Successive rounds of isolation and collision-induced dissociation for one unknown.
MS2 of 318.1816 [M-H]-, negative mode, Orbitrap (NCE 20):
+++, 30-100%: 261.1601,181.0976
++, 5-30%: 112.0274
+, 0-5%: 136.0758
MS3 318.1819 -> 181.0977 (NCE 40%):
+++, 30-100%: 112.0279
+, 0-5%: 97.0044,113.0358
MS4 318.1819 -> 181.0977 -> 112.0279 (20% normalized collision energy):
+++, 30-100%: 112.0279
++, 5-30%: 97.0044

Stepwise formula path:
C17H24N3O3- -(C8H11NO)-> C9H13N2O2- -(C5H9)-> C4H4N2O2-
formula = C17H25N3O3
smiles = c1c(C(=O)N(CC(=O)NC)CC2CCC2)cn(C)c(=O)c1CC
